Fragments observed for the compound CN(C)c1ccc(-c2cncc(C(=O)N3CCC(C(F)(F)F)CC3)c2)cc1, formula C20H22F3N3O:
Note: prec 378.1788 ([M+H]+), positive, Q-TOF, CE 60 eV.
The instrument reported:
141.0579 4 C7H8FNO+
142.0648 2
152.0688 2 C6H9F3N+
154.0657 8 C11H8N+
155.0720 4 C11H9N+
156.0813 15 C11H10N+
168.0689 35
182.0849 5
183.0922 100 C12H11N2+
211.0871 8 C13H11N2O+
362.1480 14 C19H19F3N3O+
